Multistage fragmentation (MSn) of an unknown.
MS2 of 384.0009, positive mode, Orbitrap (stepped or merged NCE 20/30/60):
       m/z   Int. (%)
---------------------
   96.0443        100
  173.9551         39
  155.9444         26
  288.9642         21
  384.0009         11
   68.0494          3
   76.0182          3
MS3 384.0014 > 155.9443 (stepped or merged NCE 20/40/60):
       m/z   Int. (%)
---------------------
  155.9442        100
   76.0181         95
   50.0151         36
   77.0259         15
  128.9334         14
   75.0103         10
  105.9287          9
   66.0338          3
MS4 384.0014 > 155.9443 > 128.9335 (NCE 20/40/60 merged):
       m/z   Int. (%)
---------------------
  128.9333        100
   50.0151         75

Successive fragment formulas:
C14H15BrN3O3S+ -(C9H12N2O3S)-> C5H3BrN+ -(CHN)-> C4H2Br+
1. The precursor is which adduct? [M+H]+
2. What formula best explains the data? C14H14BrN3O3S
3. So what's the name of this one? 3-bromo-5-{[3-(pyridin-4-yloxy)pyrrolidin-1-yl]sulfonyl}pyridine
4. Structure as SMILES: O=S(=O)(c1cncc(Br)c1)N1CCC(Oc2ccncc2)C1
